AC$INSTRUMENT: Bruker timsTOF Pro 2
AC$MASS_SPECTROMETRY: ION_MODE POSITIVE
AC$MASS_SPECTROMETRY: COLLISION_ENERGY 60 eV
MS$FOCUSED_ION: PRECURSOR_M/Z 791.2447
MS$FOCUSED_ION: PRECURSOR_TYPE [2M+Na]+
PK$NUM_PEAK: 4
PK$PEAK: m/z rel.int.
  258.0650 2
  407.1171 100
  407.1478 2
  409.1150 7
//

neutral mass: 384.1274
formula: C18H25ClN2O3S
groups: amide; sulfonamide; benzene ring; piperidine; aryl chloride
smiles: S(=O)(=O)(NC1CCCC1)C1CCCN(C(=O)Cc2ccccc2Cl)C1
